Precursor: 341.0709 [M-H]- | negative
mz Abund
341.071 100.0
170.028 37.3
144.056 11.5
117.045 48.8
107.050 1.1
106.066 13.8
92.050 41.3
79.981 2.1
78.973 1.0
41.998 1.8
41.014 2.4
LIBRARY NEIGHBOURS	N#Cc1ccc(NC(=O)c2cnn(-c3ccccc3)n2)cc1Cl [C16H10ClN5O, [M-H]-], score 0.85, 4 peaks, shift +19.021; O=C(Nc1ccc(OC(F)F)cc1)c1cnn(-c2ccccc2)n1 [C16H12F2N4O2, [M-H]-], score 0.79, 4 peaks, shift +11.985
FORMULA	C16H14N4O3S
SMILES	Cc1ccc(S(=O)(=O)NC(=O)c2cnn(-c3ccccc3)n2)cc1
INSTRUMENT	Orbitrap ID-X
COLLISION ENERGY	NCE 20/45/60 merged
